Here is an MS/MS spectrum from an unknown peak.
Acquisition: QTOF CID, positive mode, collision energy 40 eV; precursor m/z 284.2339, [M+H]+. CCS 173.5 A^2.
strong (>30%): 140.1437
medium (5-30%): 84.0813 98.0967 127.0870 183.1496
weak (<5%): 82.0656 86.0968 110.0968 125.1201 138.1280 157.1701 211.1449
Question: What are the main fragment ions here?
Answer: 183.1496 C10H19N2O+, 140.1437 C9H18N+, 84.0813 C5H10N+
Question: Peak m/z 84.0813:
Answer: C5H10N+
Question: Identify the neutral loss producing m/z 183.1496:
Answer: C5H11NO
Question: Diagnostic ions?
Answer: 84.0813 = tetrahydropyridinium (piperidine type)
Question: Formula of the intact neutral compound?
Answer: C15H29N3O2
Question: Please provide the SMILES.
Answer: CC(C)CN1CCC(NC(=O)NC2CCOCC2)CC1
Question: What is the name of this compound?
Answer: 3-[1-(2-methylpropyl)piperidin-4-yl]-1-(oxan-4-yl)urea
